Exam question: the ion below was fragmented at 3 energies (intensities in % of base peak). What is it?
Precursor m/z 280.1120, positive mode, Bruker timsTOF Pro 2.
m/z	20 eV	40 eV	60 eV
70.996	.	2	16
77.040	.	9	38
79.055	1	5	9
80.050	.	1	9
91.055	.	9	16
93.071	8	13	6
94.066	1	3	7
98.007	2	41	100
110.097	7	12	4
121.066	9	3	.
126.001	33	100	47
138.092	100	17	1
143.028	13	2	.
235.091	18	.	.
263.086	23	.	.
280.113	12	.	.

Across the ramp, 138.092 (C8H12NO+) is the base peak at the low end and 98.007 (C4H4NS+) at the high end.
ADDUCT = [M+H]+
FRAGMENTS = 263.086 C13H15N2O2S+, 235.091 C12H15N2OS+, 143.028 C5H7N2OS+, 138.092 C8H12NO+, 126.001 C5H4NOS+, 110.097 C7H12N+, 98.007 C4H4NS+, 93.071 C7H9+
FORMULA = C13H17N3O2S
SMILES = Cc1cc(C(=O)NC2CCC(=O)NC2C2CC2)ns1
NAME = N-(2-cyclopropyl-6-oxopiperidin-3-yl)-5-methyl-1,2-thiazole-3-carboxamide
